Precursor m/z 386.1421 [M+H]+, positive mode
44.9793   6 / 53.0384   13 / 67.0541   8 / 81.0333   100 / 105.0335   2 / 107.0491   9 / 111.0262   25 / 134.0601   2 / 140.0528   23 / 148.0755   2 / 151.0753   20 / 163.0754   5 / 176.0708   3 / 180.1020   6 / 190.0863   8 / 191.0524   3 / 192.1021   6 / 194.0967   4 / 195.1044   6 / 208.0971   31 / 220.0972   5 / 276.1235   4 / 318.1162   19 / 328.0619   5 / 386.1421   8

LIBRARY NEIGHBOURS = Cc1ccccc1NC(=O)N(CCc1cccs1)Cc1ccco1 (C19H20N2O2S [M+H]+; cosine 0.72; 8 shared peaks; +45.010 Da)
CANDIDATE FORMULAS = C21H23NO4S (+0.1 ppm), C11H19ClF3N9O (-1.3 ppm), C9H23F4N7OS2 (+1.7 ppm), C10H23ClF3N5O5 (+2.2 ppm), C12H22F3N7S2 (+4.7 ppm); 54 CHNOPSFCl formulas within 5 ppm
FORMULA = C21H23NO4S
SMILES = c1ccc(CN(CCc2cccs2)C(=O)Cc2ccc(OC)c(OC)c2)o1
INSTRUMENT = Orbitrap ID-X, MSn scans merged into one pseudo-MS2
COLLISION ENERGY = stepped or merged NCE 20/30/40/60
